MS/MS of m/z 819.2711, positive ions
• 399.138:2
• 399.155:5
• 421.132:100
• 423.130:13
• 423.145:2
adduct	[2M+Na]+
neutral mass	398.1413
formula	C20H22N4O3S
instrument	Bruker timsTOF Pro 2
collision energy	40 eV
ccs	289.8
